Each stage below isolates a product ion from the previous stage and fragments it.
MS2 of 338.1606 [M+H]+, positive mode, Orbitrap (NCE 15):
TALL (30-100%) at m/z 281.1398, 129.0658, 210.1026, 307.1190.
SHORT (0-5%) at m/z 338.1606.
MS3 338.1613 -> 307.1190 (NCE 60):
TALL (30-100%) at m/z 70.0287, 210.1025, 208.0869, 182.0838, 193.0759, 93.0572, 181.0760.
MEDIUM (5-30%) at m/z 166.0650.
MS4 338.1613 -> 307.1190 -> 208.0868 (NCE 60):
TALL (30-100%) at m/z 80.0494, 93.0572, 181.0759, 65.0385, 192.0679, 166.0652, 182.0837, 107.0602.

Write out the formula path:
C18H20N5O2+ -(CH5N)-> C17H15N4O2+ -(C4H5NO2)-> C13H10N3+
Question: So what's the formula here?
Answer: C18H19N5O2
Question: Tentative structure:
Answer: CNC(=O)NCCC(=O)Nc1ccc(-n2ncc3ccccc32)cc1
Question: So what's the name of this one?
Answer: N-[4-(1H-indazol-1-yl)phenyl]-3-[(methylcarbamoyl)amino]propanamide
